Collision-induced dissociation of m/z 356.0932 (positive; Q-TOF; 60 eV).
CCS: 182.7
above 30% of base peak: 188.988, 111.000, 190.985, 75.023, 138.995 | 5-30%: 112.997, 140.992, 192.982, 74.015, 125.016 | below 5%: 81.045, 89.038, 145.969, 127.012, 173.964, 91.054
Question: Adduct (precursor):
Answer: [M+H]+
Question: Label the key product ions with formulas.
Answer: 188.988 C8H7Cl2O+, 138.995 C7H4ClO+, 111.000 C6H4Cl+
Question: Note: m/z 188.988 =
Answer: C8H7Cl2O+
Question: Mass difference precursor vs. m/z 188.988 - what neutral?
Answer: C8H13N3O
Question: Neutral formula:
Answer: C16H19Cl2N3O2
Question: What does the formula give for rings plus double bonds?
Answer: 8
Question: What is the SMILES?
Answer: COc1cc(Cl)c(CNCC2CCOC2c2cn[nH]c2)cc1Cl
